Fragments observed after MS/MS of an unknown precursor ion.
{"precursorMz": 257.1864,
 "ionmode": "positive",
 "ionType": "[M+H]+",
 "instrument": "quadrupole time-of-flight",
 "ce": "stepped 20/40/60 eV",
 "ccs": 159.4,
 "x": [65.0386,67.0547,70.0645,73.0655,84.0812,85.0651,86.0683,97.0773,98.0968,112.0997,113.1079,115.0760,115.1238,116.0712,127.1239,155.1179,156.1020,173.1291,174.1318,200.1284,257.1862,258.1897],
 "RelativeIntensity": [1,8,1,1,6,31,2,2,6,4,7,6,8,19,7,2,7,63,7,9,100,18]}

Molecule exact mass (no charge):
256.1787
Precursor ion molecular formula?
C13H25N2O3+
Assigned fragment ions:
173.1291 C8H17N2O2+; 116.0712 C5H10NO2+; 85.0651 C5H9O+
Suggest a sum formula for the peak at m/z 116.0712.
C5H10NO2+
Neutral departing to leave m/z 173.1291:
C5H8O
Candidate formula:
C13H24N2O3
double_bond_equivalents:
3
functional_groups:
amide, secondary amine, piperazine
Structure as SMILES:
CC1CN(C(=O)COCC2CCCO2)CC(C)N1
